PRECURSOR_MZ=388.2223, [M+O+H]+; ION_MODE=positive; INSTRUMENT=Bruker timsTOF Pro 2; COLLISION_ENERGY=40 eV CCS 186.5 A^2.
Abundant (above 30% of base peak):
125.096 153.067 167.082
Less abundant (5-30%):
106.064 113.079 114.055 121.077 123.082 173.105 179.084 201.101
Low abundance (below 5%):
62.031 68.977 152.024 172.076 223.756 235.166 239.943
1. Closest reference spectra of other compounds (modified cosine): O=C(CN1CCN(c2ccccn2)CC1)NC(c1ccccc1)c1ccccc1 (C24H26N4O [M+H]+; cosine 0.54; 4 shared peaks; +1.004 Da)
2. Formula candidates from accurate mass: C16H29F4N3O2 (+1.4 ppm), C21H29N3O3 (-2.1 ppm), C14H31F2N5O2S (+9.3 ppm); 41 CHNOPSFCl formulas within 10 ppm
3. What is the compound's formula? C21H29N3O3
4. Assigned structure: C=C(C)C1OCCC1CNC(=O)N(C)C1CCCN(c2ccccc2)C1=O
